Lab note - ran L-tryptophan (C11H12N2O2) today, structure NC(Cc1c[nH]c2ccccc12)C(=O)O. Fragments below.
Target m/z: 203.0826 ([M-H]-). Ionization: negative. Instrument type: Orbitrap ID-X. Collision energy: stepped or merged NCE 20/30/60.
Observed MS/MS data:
72.0085 121 C2H2NO2-
74.0242 589 C2H4NO2-
116.0501 938 C8H6N-
142.0656 278 C10H8N-
159.0922 304 C10H11N2-
186.0553 57 C11H8NO2-
203.0821 999 C11H11N2O2-
